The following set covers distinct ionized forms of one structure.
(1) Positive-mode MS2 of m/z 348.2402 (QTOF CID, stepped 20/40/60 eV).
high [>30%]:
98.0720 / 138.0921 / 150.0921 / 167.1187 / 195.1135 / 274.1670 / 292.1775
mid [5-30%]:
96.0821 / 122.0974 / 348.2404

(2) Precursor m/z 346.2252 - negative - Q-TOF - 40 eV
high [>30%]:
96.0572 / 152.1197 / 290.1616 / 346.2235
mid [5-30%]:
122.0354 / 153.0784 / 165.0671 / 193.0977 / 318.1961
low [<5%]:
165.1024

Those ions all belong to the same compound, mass 347.2329 from 348.2402 as [M+H]+, 347.2325 from 346.2252 as [M-H]-.
- what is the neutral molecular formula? C18H29N5O2
- Fragment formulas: from the [M-H]- precursor, 290.1616 C14H20N5O2-; 165.0671 C8H9N2O2-; 152.1197 C8H14N3-; 122.0354 C5H4N3O-; 96.0572 C4H6N3-
- Which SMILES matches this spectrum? C(NC1CCC(=O)NC12CCC2)C(=O)Nc1cc(C)nn1C(C)(C)C
- Title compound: N-(1-tert-butyl-3-methyl-1H-pyrazol-5-yl)-2-({6-oxo-5-azaspiro[3.5]nonan-9-yl}amino)acetamide
